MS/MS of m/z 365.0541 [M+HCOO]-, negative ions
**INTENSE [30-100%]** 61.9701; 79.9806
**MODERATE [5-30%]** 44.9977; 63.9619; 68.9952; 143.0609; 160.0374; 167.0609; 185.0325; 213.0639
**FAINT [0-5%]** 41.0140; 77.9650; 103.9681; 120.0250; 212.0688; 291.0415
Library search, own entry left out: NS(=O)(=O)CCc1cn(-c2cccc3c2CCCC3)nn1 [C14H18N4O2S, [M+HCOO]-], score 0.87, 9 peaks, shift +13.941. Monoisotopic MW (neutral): 320.0555. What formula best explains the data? C11H11F3N4O2S. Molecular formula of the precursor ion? C12H12F3N4O4S-. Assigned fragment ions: 79.9806 H2NO2S-; 68.9952 CF3-; 63.9619 O2S-; 61.9701 NOS-. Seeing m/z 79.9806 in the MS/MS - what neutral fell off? C12H10F3N3O2. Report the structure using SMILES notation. S(N)(=O)(=O)CCc1cn(-c2ccccc2C(F)(F)F)nn1. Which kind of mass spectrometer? Orbitrap ID-X. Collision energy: NCE 60%.
